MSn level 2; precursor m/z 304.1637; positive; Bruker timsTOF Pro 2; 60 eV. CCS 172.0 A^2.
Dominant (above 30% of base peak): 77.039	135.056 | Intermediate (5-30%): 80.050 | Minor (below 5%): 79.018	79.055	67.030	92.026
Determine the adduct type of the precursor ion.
[M+H]+
Which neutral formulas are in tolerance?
C14H20F3N3O (+1.9 ppm), C14H23F2N3S (-5.4 ppm), C8H23ClFN7O2 (-7.1 ppm), C9H23F2N5O2S (+7.8 ppm), C9H21N9OS (-8.4 ppm); 22 CHNOPSFCl formulas within 10 ppm
Assigned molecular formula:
C14H20F3N3O
Output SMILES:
CC(C)(C)CC(NC(=O)c1cc(C2CC2)[nH]n1)C(F)(F)F
